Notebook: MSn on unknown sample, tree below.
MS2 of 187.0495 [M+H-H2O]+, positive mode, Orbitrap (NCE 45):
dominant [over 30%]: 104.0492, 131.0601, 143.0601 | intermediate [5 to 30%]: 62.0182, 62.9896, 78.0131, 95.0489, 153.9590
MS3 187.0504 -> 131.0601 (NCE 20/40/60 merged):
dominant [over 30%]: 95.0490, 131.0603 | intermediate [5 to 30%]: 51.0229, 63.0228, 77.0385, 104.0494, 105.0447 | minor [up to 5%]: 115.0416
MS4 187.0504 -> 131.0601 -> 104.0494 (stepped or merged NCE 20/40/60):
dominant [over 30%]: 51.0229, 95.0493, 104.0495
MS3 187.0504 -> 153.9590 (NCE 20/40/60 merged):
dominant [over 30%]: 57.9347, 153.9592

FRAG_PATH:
C10H7N2O2+ -(C2O2)-> C8H7N2+ -(CHN)-> C7H6N+
Formula	C10H8N2O3
Smiles	O=C(O)c1cc(-n2ccnc2)ccc1O
